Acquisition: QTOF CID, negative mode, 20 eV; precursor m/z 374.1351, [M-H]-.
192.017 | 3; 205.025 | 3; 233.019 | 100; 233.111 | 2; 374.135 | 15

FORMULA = C19H22FN3O2S
GROUPS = amide, thioether, benzene ring, morpholine, imidazole, aryl fluoride
SMILES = O=C(CSc1ncc(-c2ccc(F)cc2)[nH]1)N1CCOC2CCCCC21
